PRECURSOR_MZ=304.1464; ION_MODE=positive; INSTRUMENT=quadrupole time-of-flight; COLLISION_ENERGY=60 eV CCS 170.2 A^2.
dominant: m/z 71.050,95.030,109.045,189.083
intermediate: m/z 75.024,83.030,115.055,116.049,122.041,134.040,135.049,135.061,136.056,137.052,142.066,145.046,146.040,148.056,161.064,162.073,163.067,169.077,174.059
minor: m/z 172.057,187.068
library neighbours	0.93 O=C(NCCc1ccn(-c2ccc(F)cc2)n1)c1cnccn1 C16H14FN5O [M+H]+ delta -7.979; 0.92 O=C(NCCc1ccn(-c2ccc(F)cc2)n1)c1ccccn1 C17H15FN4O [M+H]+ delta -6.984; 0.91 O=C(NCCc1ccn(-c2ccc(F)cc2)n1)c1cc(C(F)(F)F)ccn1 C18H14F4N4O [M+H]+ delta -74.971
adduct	[M+H]+
candidate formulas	C13H19F2N3O3 (-1.1 ppm), C16H18FN3O2 (+2.7 ppm), C10H23ClFN3O4 (+9.9 ppm); 27 CHNOPSFCl formulas within 10 ppm
formula	C16H18FN3O2
fragments	189.083 C11H10FN2+, 187.068 C11H8FN2+, 174.059 C10H7FN2+, 163.067 C9H8FN2+, 146.040 C9H5FN+, 109.045 C7H6F+, 95.030 C6H4F+, 71.050 C4H7O+
groups	amide; benzene ring; pyrazole; aryl fluoride
smiles	O=C(NCCc1ccn(-c2ccc(F)cc2)n1)C1CCCO1
